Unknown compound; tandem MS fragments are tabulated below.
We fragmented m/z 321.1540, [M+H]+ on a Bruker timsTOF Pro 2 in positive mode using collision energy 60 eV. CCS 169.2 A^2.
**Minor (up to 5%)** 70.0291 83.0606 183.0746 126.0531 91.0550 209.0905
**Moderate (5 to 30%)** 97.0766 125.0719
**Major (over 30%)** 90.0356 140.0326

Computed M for [M+H]+: 321.1540 - 1.0073 = 320.1467
Only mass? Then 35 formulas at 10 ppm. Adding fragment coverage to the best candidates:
C9H21N8O3P -2.2 ppm, 100%
C13H19F3N4O2 +2.2 ppm, 100%
C11H16N10O2 +3.0 ppm, 100%
C15H20N4O4 -5.4 ppm, 100%
The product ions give C13H19F3N4O2 and C11H16N10O2 the same support; formula: C13H19F3N4O2 (+2.2 ppm, RDBE 5).
Working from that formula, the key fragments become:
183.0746 C6H10F3N2O+, loss of C7H10N2O
140.0326 C4H5F3NO+, loss of C9H15N3O
97.0766 C5H9N2+, loss of C8H11F3N2O2
83.0606 C4H7N2+, loss of C9H13F3N2O2
70.0291 C3H4NO+, loss of C10H16F3N3O
Cleaved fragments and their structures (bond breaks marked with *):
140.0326 *C(=O)N(C)CC(F)(F)F
97.0766 *CN1CCN(*)CC1
83.0606 *N1CCN(*)CC1
70.0291 *CN(C)C(*)=O
Record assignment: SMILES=Cc1cc(CN2CCN(C(=O)N(C)CC(F)(F)F)CC2)no1; formula=C13H19F3N4O2
